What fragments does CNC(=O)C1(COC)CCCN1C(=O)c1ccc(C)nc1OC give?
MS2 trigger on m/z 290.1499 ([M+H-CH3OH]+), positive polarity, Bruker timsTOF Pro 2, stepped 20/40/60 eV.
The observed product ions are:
ABUNDANT [over 30%]: m/z 150.0554 [C8H8NO2+]	290.1501 [C15H20N3O3+]
LESS ABUNDANT [5 to 30%]: m/z 92.0494 [C6H6N+]	120.0446 [C7H6NO+]	247.1080 [C13H15N2O3+]	94.0650 [C6H8N+]
LOW ABUNDANCE [up to 5%]: m/z 65.0387 [C5H5+]	107.0367 [C6H5NO+]
